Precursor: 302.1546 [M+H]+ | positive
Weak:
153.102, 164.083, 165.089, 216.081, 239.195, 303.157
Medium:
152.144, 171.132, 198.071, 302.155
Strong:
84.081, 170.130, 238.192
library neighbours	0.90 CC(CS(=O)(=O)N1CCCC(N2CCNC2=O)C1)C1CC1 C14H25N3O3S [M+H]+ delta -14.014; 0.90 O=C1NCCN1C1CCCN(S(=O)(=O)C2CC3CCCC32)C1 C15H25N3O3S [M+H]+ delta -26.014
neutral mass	301.1460
candidate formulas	C8H18F3N7O2 (-0.3 ppm), C10H24FN3O4S (+0.6 ppm), C21H19NO (+2.2 ppm), C13H23N3O3S (+4.4 ppm); 28 CHNOPSFCl formulas within 10 ppm
formula	C13H23N3O3S
diagnostic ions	84.081 = tetrahydropyridinium (piperidine type)
groups	sulfonamide, urea, piperidine
smiles	CC1CC(S(=O)(=O)N2CCCC(N3CCNC3=O)C2)C1
instrument	Bruker timsTOF Pro 2
collision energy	stepped 20/40/60 eV
